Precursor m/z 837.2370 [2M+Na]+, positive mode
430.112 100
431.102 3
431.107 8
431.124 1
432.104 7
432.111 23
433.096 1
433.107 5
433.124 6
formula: C17H21ClF3N3O3
instrument: Bruker timsTOF Pro 2
collision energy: 20 eV
